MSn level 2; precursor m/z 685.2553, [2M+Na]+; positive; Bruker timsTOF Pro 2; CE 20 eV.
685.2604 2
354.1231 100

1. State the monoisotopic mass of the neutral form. 331.1332
2. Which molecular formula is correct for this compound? C17H18FN3O3
3. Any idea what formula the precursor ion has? C34H36F2N6NaO6+
